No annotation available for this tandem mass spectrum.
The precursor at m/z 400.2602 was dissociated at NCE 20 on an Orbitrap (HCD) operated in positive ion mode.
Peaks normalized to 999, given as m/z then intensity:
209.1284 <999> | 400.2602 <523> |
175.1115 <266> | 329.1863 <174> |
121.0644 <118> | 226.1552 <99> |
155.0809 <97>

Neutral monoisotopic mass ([M+H]+): 400.2602 - 1.0073 = 399.2529 Da
Within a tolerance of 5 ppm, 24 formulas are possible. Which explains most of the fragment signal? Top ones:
C16H33N9OS +0.1 ppm, 94%
C20H34FN3O4 -1.0 ppm, 90%
C23H33N3O3 +1.8 ppm, 100%
C18H34ClN7O +4.0 ppm, 94%
C17H34N7O2P +4.4 ppm, 100%
Tie-break: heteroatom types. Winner C23H33N3O3 (+1.8 ppm, RDBE 9); runner-up C17H34N7O2P needs more element kinds.
The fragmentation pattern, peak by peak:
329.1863 C19H25N2O3+, loss of pyrrolidine (C4H9N)
226.1552 C11H20N3O2+, loss of C12H14O
209.1284 C11H17N2O2+, loss of C12H17NO
175.1115 C12H15O+, loss of C11H19N3O2
155.0809 C7H11N2O2+, loss of C16H23NO
121.0644 C8H9O+, loss of C15H25N3O2
Proposed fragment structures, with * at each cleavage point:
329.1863 *C(=O)N1CCCC(C(=O)NC(Cc2cccc(OC)c2)C2CC2)C1
226.1552 *NC(=O)C1CCCN(C(=O)N2CCCC2)C1
209.1284 *C(=O)C1CCCN(C(=O)N2CCCC2)C1
175.1115 *C(Cc1cccc(OC)c1)C1CC1
Assigned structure COc1cccc(CC(NC(=O)C2CCCN(C(=O)N3CCCC3)C2)C2CC2)c1; molecular formula C23H33N3O3.
